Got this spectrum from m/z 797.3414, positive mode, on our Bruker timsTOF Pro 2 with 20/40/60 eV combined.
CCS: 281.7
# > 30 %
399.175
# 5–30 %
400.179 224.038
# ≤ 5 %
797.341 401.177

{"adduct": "[2M+H]+", "formula": "C22H26N2O3S", "fragments": "224.038 C10H10NO3S+", "groups": "amide; aniline nitrogen; sulfonamide; benzene ring", "smiles": "CC(C)(C)C1CN(C(=O)c2ccc(N3CCCS3(=O)=O)cc2)c2ccccc21"}
